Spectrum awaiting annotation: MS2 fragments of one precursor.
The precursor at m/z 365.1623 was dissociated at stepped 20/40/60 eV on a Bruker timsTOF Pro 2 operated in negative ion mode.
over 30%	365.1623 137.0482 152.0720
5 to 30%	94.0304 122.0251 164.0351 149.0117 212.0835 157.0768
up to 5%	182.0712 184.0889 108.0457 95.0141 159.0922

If [M-H]- is correct, the neutral compound is 365.1623 + 1.0073 = 366.1696 Da.
Within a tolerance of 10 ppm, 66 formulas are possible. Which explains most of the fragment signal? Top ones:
C13H22N10OS -0.8 ppm, 100%
C20H22N4O3 +1.1 ppm, 100%
C17H23FN4O4 -2.1 ppm, 100%
C10H20F2N10O3 +2.1 ppm, 100%
C15H23ClN8O +3.4 ppm, 100%
Parsimony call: C20H22N4O3 (+1.1 ppm, RDBE 12) beats C13H22N10OS, which covers the fragments equally but needs more heteroatom kinds.
Assigned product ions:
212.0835 C12H10N3O-, loss of C8H11NO2
182.0712 C11H8N3-, loss of C9H13NO3
164.0351 C8H6NO3-, loss of C12H15N3
157.0768 C10H9N2-, loss of C10H12N2O3
152.0720 C8H10NO2-, loss of C12H11N3O
Annotated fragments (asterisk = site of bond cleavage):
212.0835 *C(=O)CNc1cc(-n2cccn2)ccc1C
157.0768 *c1cc(-n2cccn2)ccc1C
152.0720 *Nc1cc(OC)cc(OC)c1
Note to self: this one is COc1cc(NC(=O)CNc2cc(-n3cccn3)ccc2C)cc(OC)c1, C20H22N4O3.
